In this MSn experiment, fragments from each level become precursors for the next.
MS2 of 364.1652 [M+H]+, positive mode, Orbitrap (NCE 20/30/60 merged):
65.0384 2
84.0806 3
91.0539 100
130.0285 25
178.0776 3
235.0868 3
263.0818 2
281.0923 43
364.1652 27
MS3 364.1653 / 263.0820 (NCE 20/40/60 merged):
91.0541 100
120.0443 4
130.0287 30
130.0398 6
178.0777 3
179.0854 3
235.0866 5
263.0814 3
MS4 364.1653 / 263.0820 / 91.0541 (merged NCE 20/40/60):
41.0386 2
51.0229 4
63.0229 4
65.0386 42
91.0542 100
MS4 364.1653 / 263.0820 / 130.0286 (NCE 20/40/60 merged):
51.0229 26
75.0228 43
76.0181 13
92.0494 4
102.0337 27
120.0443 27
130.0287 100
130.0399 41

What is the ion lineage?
C21H22N3O3+, minus C5H11NO gives C16H11N2O2+, minus C9H4N2O2 gives C7H7+
C21H22N3O3+, minus C5H11NO gives C16H11N2O2+, minus C8H7NO gives C8H4NO+
Question: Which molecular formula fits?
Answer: C21H21N3O3
Question: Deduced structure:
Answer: CN(C(=O)c1nn(Cc2ccccc2)c(=O)c2ccccc12)C1CCOC1
